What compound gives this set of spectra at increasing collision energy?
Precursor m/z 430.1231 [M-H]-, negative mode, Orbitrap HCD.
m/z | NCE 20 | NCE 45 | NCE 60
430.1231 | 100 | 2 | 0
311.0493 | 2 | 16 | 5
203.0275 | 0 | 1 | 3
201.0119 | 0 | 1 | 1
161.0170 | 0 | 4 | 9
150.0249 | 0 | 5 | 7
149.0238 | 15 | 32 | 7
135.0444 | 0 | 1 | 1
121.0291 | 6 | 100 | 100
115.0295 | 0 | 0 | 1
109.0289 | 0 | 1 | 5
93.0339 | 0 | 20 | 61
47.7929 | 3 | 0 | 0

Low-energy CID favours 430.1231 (C24H20N3O3S-), whereas high-energy CID favours 121.0291 (C7H5O2-).
{"formula": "C24H21N3O3S", "smiles": "N#Cc1c(NC(=O)C2COc3ccccc3O2)sc2c1CCN(Cc1ccccc1)C2"}
